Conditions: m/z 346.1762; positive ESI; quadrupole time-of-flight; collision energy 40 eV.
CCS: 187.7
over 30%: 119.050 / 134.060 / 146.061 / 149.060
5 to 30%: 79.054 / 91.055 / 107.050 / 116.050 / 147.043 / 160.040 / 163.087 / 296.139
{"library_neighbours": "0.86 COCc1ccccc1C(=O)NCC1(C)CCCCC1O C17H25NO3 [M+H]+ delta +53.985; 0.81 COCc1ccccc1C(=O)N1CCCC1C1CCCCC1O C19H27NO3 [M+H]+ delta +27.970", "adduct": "[M+H]+", "formula": "C18H23N3O4", "fragments": "163.087 C9H11N2O+, 149.060 C9H9O2+, 146.061 C9H8NO+, 134.060 C8H8NO+, 119.050 C8H7O+, 116.050 C8H6N+, 107.050 C7H7O+, 91.055 C7H7+", "smiles": "COCc1ccccc1C(=O)NCC1CC(c2nc(C)no2)CC1O"}
